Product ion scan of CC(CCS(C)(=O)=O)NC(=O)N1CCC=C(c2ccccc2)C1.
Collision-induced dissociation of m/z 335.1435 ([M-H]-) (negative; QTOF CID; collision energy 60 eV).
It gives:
abundant [>30%]: 63.963 [O2S-],78.985 [CH3O2S-]
less abundant [5-30%]: 103.054 [C8H7-],156.081 [C11H10N-]
low abundance [<5%]: 99.998 [C4H4OS-]
Ion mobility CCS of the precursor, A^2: 183.8
